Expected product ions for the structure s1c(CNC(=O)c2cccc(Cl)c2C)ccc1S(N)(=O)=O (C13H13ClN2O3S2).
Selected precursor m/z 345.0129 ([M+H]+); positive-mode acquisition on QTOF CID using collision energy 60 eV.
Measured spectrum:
strong (>30%): 125.016 [C7H6Cl+] 112.022 [C5H6NS+]
medium (5-30%): 153.012 113.006 99.000 94.996 [C5H3S+] 89.040 [C7H5+] 85.012 [C4H5S+] 78.035
Ion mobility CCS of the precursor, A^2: 183.1
